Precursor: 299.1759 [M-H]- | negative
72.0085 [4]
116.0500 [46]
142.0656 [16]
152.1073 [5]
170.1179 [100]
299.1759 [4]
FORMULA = C18H24N2O2
FRAGMENTS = 170.1179 C9H16NO2-; 152.1073 C9H14NO-; 142.0656 C10H8N-; 116.0500 C8H6N-; 72.0085 C2H2NO2-
SMILES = O=C(O)C(Cc1c[nH]c2ccccc12)NCC1CCCCC1
NAME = N-(cyclohexylmethyl)tryptophan
INSTRUMENT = Orbitrap ID-X
COLLISION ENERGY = NCE 45
